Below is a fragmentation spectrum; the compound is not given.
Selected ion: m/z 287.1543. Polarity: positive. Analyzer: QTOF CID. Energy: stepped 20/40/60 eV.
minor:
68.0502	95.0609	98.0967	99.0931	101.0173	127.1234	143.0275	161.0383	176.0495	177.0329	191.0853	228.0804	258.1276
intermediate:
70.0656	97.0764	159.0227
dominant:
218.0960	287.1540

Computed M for [M+H]+: 287.1543 - 1.0073 = 286.1470
Formula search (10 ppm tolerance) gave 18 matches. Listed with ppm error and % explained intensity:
C10H16F2N8 +1.5 ppm, 91%
C12H22N4O2S +2.4 ppm, 95%
C10H24FN2O4P +4.4 ppm, 58%
m/z 101.0173 cannot arise from C10H16F2N8, but from C12H22N4O2S it is readily C3H5N2S+.
Formula C12H22N4O2S matches the most product ion signal (+2.4 ppm, 4 rings plus double bonds).
Can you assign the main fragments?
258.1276 C11H20N3O2S+, loss of CH3N
228.0804 C9H14N3O2S+, loss of C3H9N
218.0960 C8H16N3O2S+, loss of C4H7N
159.0227 C5H7N2O2S+, loss of C7H16N2
98.0967 C6H12N+, loss of C6H11N3O2S
97.0764 C5H9N2+, loss of C7H14N2O2S
95.0609 C5H7N2+, loss of C7H16N2O2S
70.0656 C4H8N+, loss of C8H15N3O2S; pyrrolinium (proline/pyrrolidine immonium)
Annotated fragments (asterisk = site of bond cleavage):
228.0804 *C(*)N(CCC)S(=O)(=O)c1cn(C)c(C)n1
218.0960 *N(CCC)S(=O)(=O)c1cn(C)c(C)n1
159.0227 *S(=O)(=O)c1cn(C)c(C)n1
97.0764 *c1cn(C)c(C)n1
So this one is 1,2-dimethyl-N-propyl-N-(pyrrolidin-3-yl)-1H-imidazole-4-sulfonamide, C12H22N4O2S, with SMILES c1c(S(=O)(=O)N(CCC)C2CCNC2)nc(C)n1C.
Exact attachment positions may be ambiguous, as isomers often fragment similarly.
